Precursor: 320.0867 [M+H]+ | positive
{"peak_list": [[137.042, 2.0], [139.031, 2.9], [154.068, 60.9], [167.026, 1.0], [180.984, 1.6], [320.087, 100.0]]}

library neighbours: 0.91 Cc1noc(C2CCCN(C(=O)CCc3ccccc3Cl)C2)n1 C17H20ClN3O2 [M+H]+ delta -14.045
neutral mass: 319.0798
formula: C17H18ClNOS
fragments: 154.068 C8H12NS+
rdbe: 9
smiles: O=C(CCc1cccc(Cl)c1)N1CCC(c2ccsc2)C1
instrument: Orbitrap ID-X
collision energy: NCE 20%
